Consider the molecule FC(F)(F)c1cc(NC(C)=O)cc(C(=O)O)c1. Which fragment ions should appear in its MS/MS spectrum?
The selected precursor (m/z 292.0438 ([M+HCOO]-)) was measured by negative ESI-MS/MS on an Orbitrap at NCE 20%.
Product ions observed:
strong (>30%): 202.0476 [C9H7F3NO-] 246.0375 [C10H7F3NO3-]
medium (5-30%): 160.0375 [C7H5F3N-]
